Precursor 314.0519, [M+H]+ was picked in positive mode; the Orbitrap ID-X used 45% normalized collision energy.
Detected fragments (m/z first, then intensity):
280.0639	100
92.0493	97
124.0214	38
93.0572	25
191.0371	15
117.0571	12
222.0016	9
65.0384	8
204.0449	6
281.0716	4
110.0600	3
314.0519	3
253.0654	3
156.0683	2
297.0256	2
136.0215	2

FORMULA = C16H12ClN3S
SMILES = Clc1ccc(-c2ccc(SCc3cccnc3)nn2)cc1
